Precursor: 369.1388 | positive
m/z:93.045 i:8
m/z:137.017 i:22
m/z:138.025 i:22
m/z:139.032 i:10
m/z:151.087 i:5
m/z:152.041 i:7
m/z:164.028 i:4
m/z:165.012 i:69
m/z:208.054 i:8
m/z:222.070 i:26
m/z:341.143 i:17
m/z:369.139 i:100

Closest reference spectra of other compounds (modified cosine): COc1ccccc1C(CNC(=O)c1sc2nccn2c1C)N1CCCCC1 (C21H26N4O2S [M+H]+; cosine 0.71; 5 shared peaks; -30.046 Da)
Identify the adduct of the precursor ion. [M+H]+
Neutral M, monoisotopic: 368.1307
Possible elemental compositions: C16H21FN4O3S (-0.9 ppm), C19H26ClO3P (+1.9 ppm), C19H20N4O2S (+2.2 ppm), C10H24Cl2F2N6O2 (+2.5 ppm); 103 CHNOPSFCl formulas within 10 ppm
Which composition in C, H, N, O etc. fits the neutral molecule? C19H20N4O2S
What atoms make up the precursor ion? C19H21N4O2S+
Sum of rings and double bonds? 12
What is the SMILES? Cc1c(C(=O)N2CCCNC(=O)C2Cc2ccccc2)sc2nccn12
Which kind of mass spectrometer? Bruker timsTOF Pro 2
Energy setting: stepped 20/40/60 eV
CCS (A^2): 183.7
